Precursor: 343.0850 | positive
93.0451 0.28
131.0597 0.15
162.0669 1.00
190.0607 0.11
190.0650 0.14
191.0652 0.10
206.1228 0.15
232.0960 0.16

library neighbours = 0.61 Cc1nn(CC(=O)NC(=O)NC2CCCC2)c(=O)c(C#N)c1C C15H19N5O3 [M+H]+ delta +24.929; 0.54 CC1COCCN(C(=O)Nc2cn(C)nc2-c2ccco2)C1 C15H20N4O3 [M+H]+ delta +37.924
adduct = [M+H]+
neutral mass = 342.0783
candidate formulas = C9H8F6N8 (+0.3 ppm), C15H16ClFN2O4 (-1.6 ppm), C9H20ClN6O2PS (-5.1 ppm); 103 CHNOPSFCl formulas within 10 ppm
formula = C15H16ClFN2O4
fragments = 232.0960 C13H14NO3+; 206.1228 C12H15FN2+; 93.0451 C5H5N2+
smiles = CNC(=O)C1CCC(C(=O)O)N(C(=O)c2cc(F)cc(Cl)c2)C1
name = (2S,5S)-1-(3-chloro-5-fluorobenzoyl)-5-(methylcarbamoyl)piperidine-2-carboxylic acid
instrument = Bruker timsTOF Pro 2
collision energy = stepped 20/40/60 eV
ccs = 180.8
